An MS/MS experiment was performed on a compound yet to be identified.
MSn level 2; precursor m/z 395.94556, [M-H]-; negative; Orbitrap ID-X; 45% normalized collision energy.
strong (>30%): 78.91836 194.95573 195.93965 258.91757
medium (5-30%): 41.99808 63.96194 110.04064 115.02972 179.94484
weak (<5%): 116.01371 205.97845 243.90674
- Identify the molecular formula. C14H9BrFN3O3S
- Output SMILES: N#Cc1cc(Br)cc(S(=O)(=O)NC(=O)Cc2ccc(F)cn2)c1
